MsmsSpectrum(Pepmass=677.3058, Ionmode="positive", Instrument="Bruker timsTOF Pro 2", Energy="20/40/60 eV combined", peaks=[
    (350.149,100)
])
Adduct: [2M+Na]+
Neutral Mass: 327.1583
Formula: C18H21N3O3
Fragments: 350.149 C18H21N3NaO3+
